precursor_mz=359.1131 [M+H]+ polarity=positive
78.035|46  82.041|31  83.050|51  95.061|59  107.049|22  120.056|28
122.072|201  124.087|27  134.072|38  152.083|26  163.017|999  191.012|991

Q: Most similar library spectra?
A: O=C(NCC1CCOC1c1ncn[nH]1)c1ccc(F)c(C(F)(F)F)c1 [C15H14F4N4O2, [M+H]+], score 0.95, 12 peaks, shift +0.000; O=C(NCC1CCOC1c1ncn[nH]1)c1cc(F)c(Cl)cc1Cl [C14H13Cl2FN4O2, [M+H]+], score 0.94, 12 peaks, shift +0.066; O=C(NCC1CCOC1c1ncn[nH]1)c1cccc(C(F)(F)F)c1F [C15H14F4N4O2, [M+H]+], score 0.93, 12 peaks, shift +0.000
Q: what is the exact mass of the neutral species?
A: 358.1053
Q: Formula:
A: C15H14F4N4O2
Q: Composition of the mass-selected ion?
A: C15H15F4N4O2+
Q: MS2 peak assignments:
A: 83.050 C5H7O+
Q: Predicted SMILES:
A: c1(C(=O)NCC2CCOC2c2ncn[nH]2)ccc(F)cc1C(F)(F)F
Q: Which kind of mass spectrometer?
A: Bruker timsTOF Pro 2
Q: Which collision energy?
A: 60 eV
Q: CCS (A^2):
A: 172.3
